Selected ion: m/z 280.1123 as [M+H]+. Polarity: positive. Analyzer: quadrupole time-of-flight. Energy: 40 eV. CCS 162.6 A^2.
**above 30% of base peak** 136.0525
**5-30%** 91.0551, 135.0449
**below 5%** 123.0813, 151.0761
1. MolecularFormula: C13H17N3O2S
2. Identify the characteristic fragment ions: 91.0551 = benzyl/tropylium
3. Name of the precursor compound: N-[(2,3-dimethoxyphenyl)methyl]-5-ethyl-1,3,4-thiadiazol-2-amine
4. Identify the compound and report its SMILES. CCc1nnc(NCc2cccc(OC)c2OC)s1
